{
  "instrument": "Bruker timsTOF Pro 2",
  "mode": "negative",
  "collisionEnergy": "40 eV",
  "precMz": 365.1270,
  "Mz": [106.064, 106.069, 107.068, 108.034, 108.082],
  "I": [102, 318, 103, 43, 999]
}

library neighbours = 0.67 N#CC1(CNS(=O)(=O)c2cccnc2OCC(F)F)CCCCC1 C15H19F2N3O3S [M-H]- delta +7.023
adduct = [M+HCOO]-
formula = C17H21ClN2O2
fragments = 108.082 C7H10N-, 106.064 C7H8N-
smiles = CCOc1ccc(CNC(=O)C2(C#N)CCCCC2)cc1Cl
